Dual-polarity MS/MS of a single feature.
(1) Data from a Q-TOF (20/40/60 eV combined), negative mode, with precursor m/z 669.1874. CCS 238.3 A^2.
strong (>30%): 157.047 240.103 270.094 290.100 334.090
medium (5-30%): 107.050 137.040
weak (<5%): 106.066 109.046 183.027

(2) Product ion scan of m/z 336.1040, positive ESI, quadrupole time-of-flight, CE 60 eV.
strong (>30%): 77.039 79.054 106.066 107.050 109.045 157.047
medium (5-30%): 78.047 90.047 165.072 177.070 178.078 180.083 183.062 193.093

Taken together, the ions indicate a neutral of 335.0973 from 669.1874 as [2M-H]-; 335.0967 from 336.1040 as [M+H]+.
So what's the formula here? C17H15F2NO4. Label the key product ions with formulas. from the [M+H]+ precursor, 109.045 C7H6F+, 90.047 C7H6+, 79.054 C6H7+, 78.047 C6H6+, 77.039 C6H5+. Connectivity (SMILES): O=C(O)Cc1cccc(NC(=O)Cc2cccc(OC(F)F)c2)c1.
